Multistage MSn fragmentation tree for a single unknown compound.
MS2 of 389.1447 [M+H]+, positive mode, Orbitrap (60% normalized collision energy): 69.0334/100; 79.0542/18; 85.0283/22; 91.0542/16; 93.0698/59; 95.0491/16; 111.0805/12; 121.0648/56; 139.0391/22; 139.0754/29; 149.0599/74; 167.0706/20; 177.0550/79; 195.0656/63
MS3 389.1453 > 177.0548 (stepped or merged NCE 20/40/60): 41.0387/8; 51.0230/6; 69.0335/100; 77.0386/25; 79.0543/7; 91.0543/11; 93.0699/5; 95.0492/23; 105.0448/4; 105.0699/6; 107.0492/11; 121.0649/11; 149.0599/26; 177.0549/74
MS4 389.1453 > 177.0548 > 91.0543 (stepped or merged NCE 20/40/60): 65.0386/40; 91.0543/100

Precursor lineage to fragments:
C17H25O10+ -(C7H16O7)-> C10H9O3+ -(C3H2O3)-> C7H7+
Q: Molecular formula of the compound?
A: C17H24O10
Q: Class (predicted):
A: Lipids and lipid-like molecules > Prenol lipids > Terpene glycosides
Q: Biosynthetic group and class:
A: Terpenoids / Monoterpenoids / Iridoids monoterpenoids
Q: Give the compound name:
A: Verbenalin
Q: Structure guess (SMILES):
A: COC(=O)C1=COC(OC2OC(CO)C(O)C(O)C2O)C2C(C)CC(=O)C12
